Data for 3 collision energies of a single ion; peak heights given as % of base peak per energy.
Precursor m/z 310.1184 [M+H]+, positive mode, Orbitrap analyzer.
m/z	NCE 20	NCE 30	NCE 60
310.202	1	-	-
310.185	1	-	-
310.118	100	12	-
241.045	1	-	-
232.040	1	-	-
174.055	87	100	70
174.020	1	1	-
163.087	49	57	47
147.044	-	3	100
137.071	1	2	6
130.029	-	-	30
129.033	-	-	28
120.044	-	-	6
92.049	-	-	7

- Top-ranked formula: C17H15N3O3
- Elucidated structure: O=C1c2ccccc2C(=O)N1CCn1nc(C2CC2)ccc1=O
